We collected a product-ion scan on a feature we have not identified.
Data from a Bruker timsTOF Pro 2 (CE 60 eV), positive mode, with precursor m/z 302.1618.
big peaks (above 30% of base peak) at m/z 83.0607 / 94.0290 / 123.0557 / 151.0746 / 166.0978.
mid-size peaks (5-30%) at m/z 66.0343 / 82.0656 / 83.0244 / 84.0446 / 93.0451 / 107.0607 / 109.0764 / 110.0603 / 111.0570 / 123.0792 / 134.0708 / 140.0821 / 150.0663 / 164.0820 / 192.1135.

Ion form [M+H]+; neutral M computed as 302.1618 - 1.0073 = 301.1545.
Searched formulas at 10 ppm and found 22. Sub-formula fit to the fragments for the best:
C12H20FN5O3 -1.6 ppm, 100%
C15H19N5O2 +2.2 ppm, 98%
C13H24N3O3P -3.3 ppm, 100%
C12H23N5O2S -9.0 ppm, 100%
The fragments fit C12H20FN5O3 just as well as C15H19N5O2, but the true formula is C15H19N5O2 (+2.2 ppm, RDBE 9).
Fragment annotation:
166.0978 C8H12N3O+, loss of C7H8N2O
123.0557 C6H7N2O+, loss of C9H13N3O
109.0764 C6H9N2+, loss of C9H11N3O2
94.0290 C5H4NO+, loss of C10H16N4O
83.0607 C4H7N2+, loss of C11H13N3O2
Correct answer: COc1cc(C)nc(N2CCN(C(=O)c3ccc[nH]3)CC2)n1 with formula C15H19N5O2
